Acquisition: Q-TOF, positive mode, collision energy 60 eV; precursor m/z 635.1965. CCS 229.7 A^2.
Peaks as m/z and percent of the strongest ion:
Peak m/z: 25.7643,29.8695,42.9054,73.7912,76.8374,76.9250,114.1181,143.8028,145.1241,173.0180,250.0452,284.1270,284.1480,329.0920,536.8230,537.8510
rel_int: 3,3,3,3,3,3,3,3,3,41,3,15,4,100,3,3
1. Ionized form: [2M+Na]+
2. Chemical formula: C15H18N2O3S
3. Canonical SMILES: O=C(NCc1cc2ccccc2s1)N1CC(O)CC1CO
4. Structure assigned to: (2S,4R)-N-[(1-benzothiophen-2-yl)methyl]-4-hydroxy-2-(hydroxymethyl)pyrrolidine-1-carboxamide
